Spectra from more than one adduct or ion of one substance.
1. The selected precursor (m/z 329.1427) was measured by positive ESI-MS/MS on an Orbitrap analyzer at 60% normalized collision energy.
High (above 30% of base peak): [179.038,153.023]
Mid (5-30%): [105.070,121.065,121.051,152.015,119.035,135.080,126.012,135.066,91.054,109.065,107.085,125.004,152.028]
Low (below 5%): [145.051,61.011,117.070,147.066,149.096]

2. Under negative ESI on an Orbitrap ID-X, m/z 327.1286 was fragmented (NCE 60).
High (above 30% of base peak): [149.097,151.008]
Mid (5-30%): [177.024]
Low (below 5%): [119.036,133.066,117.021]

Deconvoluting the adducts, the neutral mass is 328.1354 from 329.1427 as [M+H]+, 328.1359 from 327.1286 as [M-H]-.
Formula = C17H20N4OS
Fragments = from the [M-H]- precursor, 177.024 C7H5N4S-, 151.008 C5H3N4S-, 149.097 C10H13O-, 119.036 C5H3N4-
Smiles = c1(OCCSc2ncnc3nc[nH]c23)cc(C)ccc1C(C)C
